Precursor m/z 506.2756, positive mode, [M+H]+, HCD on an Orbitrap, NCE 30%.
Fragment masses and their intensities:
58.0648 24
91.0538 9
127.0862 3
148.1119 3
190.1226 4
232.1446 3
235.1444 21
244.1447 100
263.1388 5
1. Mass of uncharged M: 505.2689
2. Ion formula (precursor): C28H36N5O4+
3. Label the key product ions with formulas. 263.1388 C14H19N2O3+, 244.1447 C14H18N3O+, 235.1444 C13H19N2O2+, 190.1226 C12H16NO+, 148.1119 C10H14N+, 91.0538 C7H7+, 58.0648 C3H8N+
4. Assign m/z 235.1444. C13H19N2O2+
5. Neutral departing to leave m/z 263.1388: C14H17N3O
6. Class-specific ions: 91.0538 = benzyl/tropylium
7. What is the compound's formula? C28H35N5O4
8. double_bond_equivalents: 14
9. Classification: Carboxylic acids and derivatives / Amino acids, peptides, and analogues
10. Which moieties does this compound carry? amide, lactam, primary amine, benzene ring
11. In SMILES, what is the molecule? CN1N=C2CCN(C(=O)C(COCc3ccccc3)NC(=O)C(C)(C)N)CC2(Cc2ccccc2)C1=O
12. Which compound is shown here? Capromorelin
